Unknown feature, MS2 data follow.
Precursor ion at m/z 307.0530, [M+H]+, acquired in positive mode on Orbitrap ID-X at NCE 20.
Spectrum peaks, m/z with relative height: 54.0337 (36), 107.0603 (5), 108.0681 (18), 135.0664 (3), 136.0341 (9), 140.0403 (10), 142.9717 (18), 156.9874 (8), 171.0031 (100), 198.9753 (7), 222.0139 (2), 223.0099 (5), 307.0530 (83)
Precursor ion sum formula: C12H12ClN6S+
Which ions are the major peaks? 171.0031 C8H8ClS+, 142.9717 C6H4ClS+, 136.0341 C8H8S+
Determine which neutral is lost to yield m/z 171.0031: C4H4N6
Which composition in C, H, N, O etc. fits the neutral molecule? C12H11ClN6S
Unsaturation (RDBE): 10
Detected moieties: thioether; benzene ring; aryl chloride
Structural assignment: Clc1ccc(SCCNc2ccc3nnnn3n2)cc1
